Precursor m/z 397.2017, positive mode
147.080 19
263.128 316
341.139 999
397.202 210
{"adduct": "[M+H]+", "neutral_mass": "396.1937", "formula": "C24H28O5", "smiles": "O(C)c1c(CC=C(C)C)c(OC)cc(OC)c1C(=O)C=Cc1ccc(OC)cc1", "instrument": "Orbitrap ID-X", "collision_energy": "NCE 20"}
